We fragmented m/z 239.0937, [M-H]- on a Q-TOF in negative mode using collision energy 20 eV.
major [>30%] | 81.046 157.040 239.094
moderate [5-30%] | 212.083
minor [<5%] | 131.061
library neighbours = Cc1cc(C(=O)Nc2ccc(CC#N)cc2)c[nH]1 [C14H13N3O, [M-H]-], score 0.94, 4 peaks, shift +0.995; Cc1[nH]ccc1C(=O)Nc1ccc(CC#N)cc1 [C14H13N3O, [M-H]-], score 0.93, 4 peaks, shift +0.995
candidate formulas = C9H17FO6 (+0.2 ppm), C13H12N4O (-0.6 ppm), C9H20O5S (-9.0 ppm); 14 CHNOPSFCl formulas within 10 ppm
formula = C13H12N4O
fragments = 212.083 C12H10N3O-, 157.040 C9H5N2O-, 131.061 C8H7N2-, 81.046 C4H5N2-
groups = amide; nitrile; benzene ring; pyrazole
smiles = Cc1[nH]ncc1C(=O)Nc1ccc(CC#N)cc1
name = N-[4-(cyanomethyl)phenyl]-5-methyl-1H-pyrazole-4-carboxamide
